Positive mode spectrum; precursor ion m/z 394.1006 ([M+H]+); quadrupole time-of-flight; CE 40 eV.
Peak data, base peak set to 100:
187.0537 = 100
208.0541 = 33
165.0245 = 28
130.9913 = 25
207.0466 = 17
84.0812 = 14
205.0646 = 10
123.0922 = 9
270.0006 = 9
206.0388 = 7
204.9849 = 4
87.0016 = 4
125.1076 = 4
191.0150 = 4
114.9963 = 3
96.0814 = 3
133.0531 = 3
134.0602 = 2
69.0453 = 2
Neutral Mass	393.0929
Formula	C16H19N5O3S2
Groups	methoxy; aniline nitrogen; sulfonamide; benzene ring; imidazole
Name	N-[3-(3-methoxyphenyl)-1,2,4-thiadiazol-5-yl]-1-(2-methylpropyl)-1H-imidazole-4-sulfonamide
Smiles	O(C)c1cccc(-c2nsc(NS(=O)(=O)c3cn(CC(C)C)cn3)n2)c1
